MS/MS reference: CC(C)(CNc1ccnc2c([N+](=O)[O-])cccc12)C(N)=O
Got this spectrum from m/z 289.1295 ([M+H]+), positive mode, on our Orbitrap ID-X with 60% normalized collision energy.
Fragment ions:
mz;Rel. Int.;Ion
156.068;999;C10H8N2+
202.061;484;C10H8N3O2+
198.115;250;C13H14N2+
171.055;171;C10H7N2O+
155.060;93;C10H7N2+
170.047;80;C10H6N2O+
159.055;64;C9H7N2O+
145.052;64;
133.052;46;
213.102;44;C13H13N2O+
144.068;26;C9H8N2+
183.092;25;
